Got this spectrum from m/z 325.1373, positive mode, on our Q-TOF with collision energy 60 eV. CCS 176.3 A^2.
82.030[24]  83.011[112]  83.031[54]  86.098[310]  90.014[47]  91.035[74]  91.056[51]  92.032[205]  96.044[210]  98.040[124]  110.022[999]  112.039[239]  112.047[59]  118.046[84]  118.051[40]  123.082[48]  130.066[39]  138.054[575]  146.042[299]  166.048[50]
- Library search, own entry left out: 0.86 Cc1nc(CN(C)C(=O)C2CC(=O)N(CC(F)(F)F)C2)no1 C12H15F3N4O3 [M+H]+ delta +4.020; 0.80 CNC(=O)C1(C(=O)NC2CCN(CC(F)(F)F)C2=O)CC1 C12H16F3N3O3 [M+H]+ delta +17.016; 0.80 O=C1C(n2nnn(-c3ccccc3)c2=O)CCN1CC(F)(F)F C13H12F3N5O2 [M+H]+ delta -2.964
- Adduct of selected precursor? [M+H]+
- Which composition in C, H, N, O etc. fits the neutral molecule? C13H19F3N2O4
- Assign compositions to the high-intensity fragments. 166.048 C6H7F3NO+, 118.046 C5H6F2N+, 112.039 C5H6NO2+, 110.022 C3H3F3N+, 96.044 C5H6NO+, 92.032 C3H4F2N+, 86.098 C5H12N+, 83.011 C2H2F3+
- Anyone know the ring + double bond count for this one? 4
- 2D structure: CC(C)CC(NC(=O)C1CC(=O)N(CC(F)(F)F)C1)C(=O)O
- Name: (2S)-4-methyl-2-{[5-oxo-1-(2,2,2-trifluoroethyl)pyrrolidin-3-yl]formamido}pentanoic acid
